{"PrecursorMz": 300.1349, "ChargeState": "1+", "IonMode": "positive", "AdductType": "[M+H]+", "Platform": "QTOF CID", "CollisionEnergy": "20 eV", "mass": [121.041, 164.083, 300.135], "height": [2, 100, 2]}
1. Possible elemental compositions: C8H19ClFN7O2 (+1.2 ppm), C16H17N3O3 (+2.1 ppm), C10H18N7O2P (+5.6 ppm), C11H23F2N3S2 (-8.4 ppm); 31 CHNOPSFCl formulas within 10 ppm
2. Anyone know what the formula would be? C16H17N3O3
3. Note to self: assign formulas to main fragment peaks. 164.083 C8H10N3O+
4. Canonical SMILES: COc1ccc2c(c1)OCCN(C(=O)c1ccc(C)nn1)C2
